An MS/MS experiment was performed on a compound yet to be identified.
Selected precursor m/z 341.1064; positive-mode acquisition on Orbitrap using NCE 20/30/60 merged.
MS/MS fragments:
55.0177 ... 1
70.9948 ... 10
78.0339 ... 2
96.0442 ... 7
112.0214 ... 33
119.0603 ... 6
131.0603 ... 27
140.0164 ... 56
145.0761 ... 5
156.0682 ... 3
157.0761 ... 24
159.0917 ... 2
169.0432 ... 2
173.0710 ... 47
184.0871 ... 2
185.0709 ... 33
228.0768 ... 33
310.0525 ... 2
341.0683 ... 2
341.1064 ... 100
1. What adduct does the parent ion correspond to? [M+H]+
2. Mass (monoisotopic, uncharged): 340.0994
3. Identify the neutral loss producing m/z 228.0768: C5H7NS
4. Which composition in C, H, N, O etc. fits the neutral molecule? C17H16N4O2S
5. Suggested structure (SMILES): c1ccc2nc3c(c(=O)n2c1)CN(C(=O)c1sc(C)nc1C)CC3
